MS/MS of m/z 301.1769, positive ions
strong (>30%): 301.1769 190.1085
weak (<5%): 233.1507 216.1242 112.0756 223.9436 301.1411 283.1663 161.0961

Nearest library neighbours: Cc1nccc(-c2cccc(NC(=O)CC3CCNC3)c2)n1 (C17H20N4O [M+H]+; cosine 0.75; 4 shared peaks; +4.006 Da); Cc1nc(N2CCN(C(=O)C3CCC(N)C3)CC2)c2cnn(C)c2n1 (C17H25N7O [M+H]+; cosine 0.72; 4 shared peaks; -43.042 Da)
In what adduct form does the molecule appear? [M+H]+
Formula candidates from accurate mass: C15H20N6O (-0.8 ppm), C7H22ClFN10 (-1.7 ppm), C14H24N2O5 (+3.7 ppm); 10 CHNOPSFCl formulas within 5 ppm
MolecularFormula: C15H20N6O
Major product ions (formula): 233.1507 C11H17N6+; 216.1242 C11H14N5+; 190.1085 C9H12N5+
RDB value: 9
Any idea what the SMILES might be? O=C(NCCn1ncc2c(N3CCCC3)ncnc21)C1CC1
MS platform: Orbitrap ID-X
Collision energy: 20% (normalized)
